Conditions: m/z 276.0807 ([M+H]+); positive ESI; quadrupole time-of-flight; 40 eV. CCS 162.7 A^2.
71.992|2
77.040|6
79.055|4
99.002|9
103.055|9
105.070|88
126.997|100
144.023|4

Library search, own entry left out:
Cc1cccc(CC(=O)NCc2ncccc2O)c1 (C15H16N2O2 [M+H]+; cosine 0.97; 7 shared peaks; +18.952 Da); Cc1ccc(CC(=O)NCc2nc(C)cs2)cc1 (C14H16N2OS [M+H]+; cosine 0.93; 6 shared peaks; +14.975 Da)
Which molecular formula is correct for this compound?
C13H13N3O2S
Top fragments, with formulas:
144.023 C4H6N3OS+, 126.997 C4H3N2OS+, 105.070 C8H9+, 103.055 C8H7+, 99.002 C3H3N2S+, 79.055 C6H7+, 77.040 C6H5+
Do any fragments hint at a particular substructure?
77.040 = phenyl
Functional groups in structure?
amide; benzene ring; thiazole
Identify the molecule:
2-[2-(2-methylphenyl)acetamido]-1,3-thiazole-4-carboxamide
2D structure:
Cc1ccccc1CC(=O)Nc1nc(C(N)=O)cs1
